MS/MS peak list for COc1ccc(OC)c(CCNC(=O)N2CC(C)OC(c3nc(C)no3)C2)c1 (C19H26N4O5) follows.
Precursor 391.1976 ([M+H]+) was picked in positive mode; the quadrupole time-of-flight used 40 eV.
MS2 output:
| m/z | rel. int. | ion |
|---|---|---|
| 70.0656 | 13 | C4H8N+ |
| 72.0814 | 16 | C4H10N+ |
| 83.0246 | 16 | C3H3N2O+ |
| 100.0759 | 100 | C5H10NO+ |
| 105.0699 | 8 | C8H9+ |
| 115.0506 | 7 | C4H7N2O2+ |
| 135.0442 | 8 | C8H7O2+ |
| 150.0678 | 79 | C7H8N3O+ |
| 152.0461 | 11 | C6H6N3O2+ |
| 165.0914 | 79 | C10H13O2+ |
| 184.1085 | 93 | C8H14N3O2+ |
| 210.0878 | 8 | C9H12N3O3+ |
